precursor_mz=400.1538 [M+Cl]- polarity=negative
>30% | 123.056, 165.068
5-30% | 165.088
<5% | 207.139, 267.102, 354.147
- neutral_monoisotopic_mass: 365.1852
- Formula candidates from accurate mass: C15H23F4N5O (+1.4 ppm), C20H23N5O2 (-2.1 ppm), C20H28FNO2S (+5.3 ppm), C13H25F2N7OS (+9.5 ppm); 40 CHNOPSFCl formulas within 10 ppm
- Candidate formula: C20H23N5O2
- Total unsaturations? 12
- Putative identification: N-{[4-({1-[(1H-indazol-7-yl)methyl]pyrrolidin-3-yl}oxy)pyridin-2-yl]methyl}acetamide
- 2D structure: CC(=O)NCc1cc(OC2CCN(Cc3cccc4cn[nH]c34)C2)ccn1
- Instrument: Bruker timsTOF Pro 2
- Collision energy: 40 eV
- CCS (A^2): 196.3
